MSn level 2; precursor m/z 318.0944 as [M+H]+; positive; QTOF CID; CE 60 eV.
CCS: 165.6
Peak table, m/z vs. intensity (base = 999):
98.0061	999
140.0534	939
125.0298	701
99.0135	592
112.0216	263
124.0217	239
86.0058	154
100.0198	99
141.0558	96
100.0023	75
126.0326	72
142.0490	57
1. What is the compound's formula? C12H19N3O3S2
2. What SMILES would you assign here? CCC(C)(NC(=O)N1CCS(=O)(=O)CC1)c1nccs1
